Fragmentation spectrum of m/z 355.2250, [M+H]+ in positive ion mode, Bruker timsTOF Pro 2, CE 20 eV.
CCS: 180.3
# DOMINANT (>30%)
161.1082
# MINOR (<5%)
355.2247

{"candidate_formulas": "C11H28ClFN10 (+1.8 ppm), C19H26N6O (+2.6 ppm), C15H32ClFN4O2 (-5.8 ppm); 33 CHNOPSFCl formulas within 10 ppm", "formula": "C19H26N6O", "fragments": "161.1082 C10H13N2+", "rdbe": "10", "smiles": "NC(=O)c1cnn2c1CC(CNCc1ccc(N3CCCC3)nc1)CC2", "name": "5-[({[6-(pyrrolidin-1-yl)pyridin-3-yl]methyl}amino)methyl]-4H,5H,6H,7H-pyrazolo[1,5-a]pyridine-3-carboxamide"}
